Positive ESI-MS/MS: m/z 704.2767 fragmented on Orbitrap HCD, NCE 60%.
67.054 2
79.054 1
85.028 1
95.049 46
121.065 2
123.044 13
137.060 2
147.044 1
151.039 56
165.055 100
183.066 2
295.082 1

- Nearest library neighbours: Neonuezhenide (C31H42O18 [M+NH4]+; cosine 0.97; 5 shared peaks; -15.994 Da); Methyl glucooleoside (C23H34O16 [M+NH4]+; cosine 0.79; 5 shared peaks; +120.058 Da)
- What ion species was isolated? [M+NH4]+
- Best-fit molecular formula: C31H42O17
- State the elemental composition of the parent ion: C31H46NO17+
- Assign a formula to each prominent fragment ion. 165.055 C9H9O3+, 151.039 C8H7O3+, 123.044 C7H7O2+, 95.049 C6H7O+
- How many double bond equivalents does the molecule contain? 11
- Which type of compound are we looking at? Saccharolipids
- NPClassifier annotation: Terpenoids > Monoterpenoids > Secoiridoid monoterpenoids
- SMILES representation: CC=C1C(OC2OC(CO)C(O)C(O)C2O)OC=C(C(=O)OC)C1CC(=O)OCC1OC(OCCc2ccc(O)cc2)C(O)C(O)C1O
- Compound: Nuezhenide
- Which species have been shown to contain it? Ligustrum lucidum, Ligustrum japonicum and 6 more
